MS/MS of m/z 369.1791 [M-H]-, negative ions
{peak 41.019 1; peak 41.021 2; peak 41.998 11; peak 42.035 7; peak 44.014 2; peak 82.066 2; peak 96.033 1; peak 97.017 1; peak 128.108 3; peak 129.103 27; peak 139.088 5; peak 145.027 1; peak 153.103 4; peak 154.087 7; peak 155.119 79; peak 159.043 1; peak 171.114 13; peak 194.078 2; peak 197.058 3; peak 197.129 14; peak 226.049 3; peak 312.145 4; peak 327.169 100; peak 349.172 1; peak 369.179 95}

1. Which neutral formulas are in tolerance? C17H30N4OS2 (+0.7 ppm), C19H25F3N2O2 (-1.2 ppm), C15H32FN2O3PS (+2.3 ppm), C15H35N2O2PS2 (-3.7 ppm); 32 CHNOPSFCl formulas within 5 ppm
2. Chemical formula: C19H25F3N2O2
3. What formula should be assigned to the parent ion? C19H24F3N2O2-
4. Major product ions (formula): 327.169 C17H22F3N2O-, 155.119 C8H15N2O-, 129.103 C6H13N2O-
5. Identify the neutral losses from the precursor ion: C2H2O (ketene) to 327.169
6. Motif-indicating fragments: 41.998 = cyanate
7. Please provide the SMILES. CCC(C)C(NC(C)=O)C(=O)NC1CC(c2ccc(C(F)(F)F)cc2)C1
8. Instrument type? Orbitrap ID-X, MSn scans merged into one pseudo-MS2
9. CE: NCE 20/30/40/60 merged
